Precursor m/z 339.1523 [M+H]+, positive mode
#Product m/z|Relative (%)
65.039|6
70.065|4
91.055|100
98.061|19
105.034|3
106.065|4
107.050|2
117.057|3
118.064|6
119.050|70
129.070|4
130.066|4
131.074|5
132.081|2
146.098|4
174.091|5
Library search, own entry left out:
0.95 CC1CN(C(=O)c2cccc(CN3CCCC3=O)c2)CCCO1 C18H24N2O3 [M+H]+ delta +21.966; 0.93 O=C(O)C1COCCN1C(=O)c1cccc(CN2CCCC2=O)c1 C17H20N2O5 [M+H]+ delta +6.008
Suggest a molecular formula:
C17H20F2N2O3
Give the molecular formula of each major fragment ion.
119.050 C8H7O+; 98.061 C5H8NO+; 91.055 C7H7+
Is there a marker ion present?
91.055 = benzyl/tropylium; 70.065 = pyrrolinium (proline/pyrrolidine immonium)
Which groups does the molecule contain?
amide; lactam; benzene ring; pyrrolidine
Candidate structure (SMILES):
O=C1CCCN1Cc1cccc(C(=O)N2CCC(OC(F)F)C2)c1
Which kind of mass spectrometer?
Bruker timsTOF Pro 2
Energy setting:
60 eV
CCS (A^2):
176.2
